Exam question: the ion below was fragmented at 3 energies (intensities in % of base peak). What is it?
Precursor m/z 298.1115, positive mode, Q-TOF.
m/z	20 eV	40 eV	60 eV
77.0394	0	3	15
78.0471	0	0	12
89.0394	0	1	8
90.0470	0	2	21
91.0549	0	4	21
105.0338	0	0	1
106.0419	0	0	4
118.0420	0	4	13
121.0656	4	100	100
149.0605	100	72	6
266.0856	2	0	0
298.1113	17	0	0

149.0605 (C9H9O2+) dominates at low energy and 121.0656 (C8H9O+) at high energy.
- How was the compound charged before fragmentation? [M+H]+
- Can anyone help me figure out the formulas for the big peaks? 149.0605 C9H9O2+, 121.0656 C8H9O+, 118.0420 C8H6O+, 91.0549 C7H7+, 90.0470 C7H6+, 78.0471 C6H6+, 77.0394 C6H5+
- Formula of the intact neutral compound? C14H19NO4S
- Connectivity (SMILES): C(c1ccc(C(=O)OC)cc1)N(C)C1CCS(=O)(=O)C1
